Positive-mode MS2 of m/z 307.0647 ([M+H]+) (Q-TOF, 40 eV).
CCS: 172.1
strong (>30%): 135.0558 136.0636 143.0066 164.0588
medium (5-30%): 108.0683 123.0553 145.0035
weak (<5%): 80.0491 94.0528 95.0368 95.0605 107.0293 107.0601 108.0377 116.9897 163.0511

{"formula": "C15H12ClFN2O2", "smiles": "O=C1COc2cc(NCc3ccc(F)c(Cl)c3)ccc2N1"}
